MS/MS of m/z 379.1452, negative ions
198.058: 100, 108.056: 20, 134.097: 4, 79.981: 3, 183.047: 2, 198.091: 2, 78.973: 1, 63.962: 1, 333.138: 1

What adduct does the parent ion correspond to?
[M+HCOO]-
Monoisotopic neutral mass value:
334.1463
Which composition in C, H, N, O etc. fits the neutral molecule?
C16H22N4O2S
Structure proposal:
Cc1ccc(NCCNS(=O)(=O)c2cc(C)c(C)cc2C)nn1
Instrument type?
Orbitrap ID-X
Energy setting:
NCE 60
